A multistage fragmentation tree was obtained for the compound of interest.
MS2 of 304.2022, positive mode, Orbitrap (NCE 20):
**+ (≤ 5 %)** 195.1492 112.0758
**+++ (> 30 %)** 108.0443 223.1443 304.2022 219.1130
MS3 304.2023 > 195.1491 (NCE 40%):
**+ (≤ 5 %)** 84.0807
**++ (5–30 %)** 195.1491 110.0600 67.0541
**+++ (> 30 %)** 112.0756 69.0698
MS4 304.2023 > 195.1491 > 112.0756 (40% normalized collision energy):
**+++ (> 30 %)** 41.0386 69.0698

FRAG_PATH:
C17H26N3O2+ -(C6H7NO)-> C11H19N2O+ -(C5H9N)-> C6H10NO+
1. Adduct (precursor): [M+H]+
2. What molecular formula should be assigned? C17H25N3O2
3. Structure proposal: Cn1cccc1C(=O)N1CCC(C(=O)N2CCCCC2)CC1
